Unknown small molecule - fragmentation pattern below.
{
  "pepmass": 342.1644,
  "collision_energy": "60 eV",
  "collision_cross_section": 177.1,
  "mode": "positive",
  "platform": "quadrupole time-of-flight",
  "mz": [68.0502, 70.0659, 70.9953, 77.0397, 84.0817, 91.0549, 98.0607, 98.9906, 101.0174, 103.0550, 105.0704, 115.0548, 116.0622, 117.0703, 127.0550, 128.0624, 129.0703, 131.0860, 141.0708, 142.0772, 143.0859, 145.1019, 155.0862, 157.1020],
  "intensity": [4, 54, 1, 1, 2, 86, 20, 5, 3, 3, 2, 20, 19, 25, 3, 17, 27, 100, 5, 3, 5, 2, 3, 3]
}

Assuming [M+H]+, subtracting the adduct gives 342.1644 - 1.0073 = 341.1571 Da for the neutral.
Within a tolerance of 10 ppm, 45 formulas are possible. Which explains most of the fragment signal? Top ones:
C16H24FN3O2S -0.6 ppm, 100%
C19H23N3OS +2.8 ppm, 100%
C16H21F2N3O3 +5.9 ppm, 99%
Tie-break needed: C19H23N3OS = C16H24FN3O2S on fragment coverage. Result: C19H23N3OS (+2.8 ppm, RDBE 10).
Peak-by-peak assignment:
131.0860 C10H11+, loss of C9H13N3OS
129.0703 C10H9+, loss of C9H15N3OS
117.0703 C9H9+, loss of C10H15N3OS
91.0549 C7H7+, loss of C12H17N3OS; benzyl/tropylium
70.0659 C4H8N+, loss of C15H16N2OS; pyrrolinium (proline/pyrrolidine immonium)
Fragment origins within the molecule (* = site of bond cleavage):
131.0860 *C1CCCc2ccccc21
129.0703 *C1CCCc2ccccc21
117.0703 *CCCc1ccccc1*
91.0549 *Cc1ccccc1*
Solution: 4-methyl-5-{2-[(1,2,3,4-tetrahydronaphthalen-1-yl)methyl]pyrrolidine-1-carbonyl}-1,2,3-thiadiazole (C19H23N3OS), SMILES C1CC(CC2CCCc3ccccc32)N(C(=O)c2snnc2C)C1.
